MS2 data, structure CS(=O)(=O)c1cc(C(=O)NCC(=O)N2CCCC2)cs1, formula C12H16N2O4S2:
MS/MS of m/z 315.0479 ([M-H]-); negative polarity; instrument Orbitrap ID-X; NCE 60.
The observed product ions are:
tall (>30%): m/z 78.9856 [CH3O2S-],80.9802 [C4HS-]
medium (5-30%): m/z 63.9621 [O2S-],136.9940 [C6H3NOS-]
short (<5%): m/z 107.9912 [C5H2NS-]
